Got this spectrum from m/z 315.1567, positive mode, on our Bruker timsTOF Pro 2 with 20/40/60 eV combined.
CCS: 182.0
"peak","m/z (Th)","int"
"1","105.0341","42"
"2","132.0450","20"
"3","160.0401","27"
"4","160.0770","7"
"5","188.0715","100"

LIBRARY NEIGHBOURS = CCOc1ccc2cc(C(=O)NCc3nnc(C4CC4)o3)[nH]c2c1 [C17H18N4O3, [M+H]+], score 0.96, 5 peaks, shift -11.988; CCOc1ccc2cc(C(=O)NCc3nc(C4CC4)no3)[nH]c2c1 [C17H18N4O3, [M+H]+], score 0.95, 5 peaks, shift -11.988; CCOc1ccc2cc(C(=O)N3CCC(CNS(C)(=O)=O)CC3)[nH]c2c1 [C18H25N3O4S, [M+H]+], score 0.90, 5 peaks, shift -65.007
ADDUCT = [M+H]+
NEUTRAL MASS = 314.1491
CANDIDATE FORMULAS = C15H18N6O2 (+1.0 ppm), C17H24F2OS (-6.9 ppm), C10H24FN4O4P (-7.9 ppm); 37 CHNOPSFCl formulas within 10 ppm
FORMULA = C15H18N6O2
FRAGMENTS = 188.0715 C11H10NO2+; 160.0770 C10H10NO+; 160.0401 C9H6NO2+; 132.0450 C8H6NO+
SMILES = CCOc1ccc2cc(C(=O)NC(C)c3nnnn3C)[nH]c2c1
